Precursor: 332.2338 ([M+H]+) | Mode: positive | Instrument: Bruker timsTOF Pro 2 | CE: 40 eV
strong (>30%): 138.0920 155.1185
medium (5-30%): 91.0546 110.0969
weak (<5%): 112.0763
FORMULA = C19H29N3O2
PRECURSOR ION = C19H30N3O2+
RDBE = 7
NAME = 1-{1-[(1-phenylbutyl)carbamoyl]ethyl}piperidine-4-carboxamide
SMILES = N1(C(C)C(=O)NC(CCC)c2ccccc2)CCC(C(N)=O)CC1
